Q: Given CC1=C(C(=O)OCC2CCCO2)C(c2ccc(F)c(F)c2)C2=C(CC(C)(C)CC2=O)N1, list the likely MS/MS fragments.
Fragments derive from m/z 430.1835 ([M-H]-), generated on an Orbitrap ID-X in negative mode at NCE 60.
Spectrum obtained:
w up to 5%	172.076 [C11H10NO-],214.087 [C13H12NO2-],216.066 [C12H10NO3-]
m 5 to 30%	93.014 [C6H2F-],187.099 [C12H13NO-],188.107 [C12H14NO-],316.155 [C18H22NO4-]
s over 30%	113.020 [C6H3F2-]
